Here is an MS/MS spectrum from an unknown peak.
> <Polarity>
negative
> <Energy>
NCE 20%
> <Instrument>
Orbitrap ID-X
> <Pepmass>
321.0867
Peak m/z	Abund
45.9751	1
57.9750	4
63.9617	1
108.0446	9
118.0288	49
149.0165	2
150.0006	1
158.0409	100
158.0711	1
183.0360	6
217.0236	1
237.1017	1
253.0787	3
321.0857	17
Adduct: [M-H]-
Formula: C16H16F2N2OS
Smiles: FC(F)Oc1ccccc1NC(=S)NCCc1ccccc1
